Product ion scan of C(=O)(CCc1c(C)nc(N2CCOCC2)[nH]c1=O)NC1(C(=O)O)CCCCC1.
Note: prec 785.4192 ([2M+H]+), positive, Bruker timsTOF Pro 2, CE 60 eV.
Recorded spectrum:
strong (>30%): 250.118 [C12H16N3O3+]
medium (5-30%): 251.116 [C11H15N4O3+] 209.112 208.110
Collision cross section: 271.6
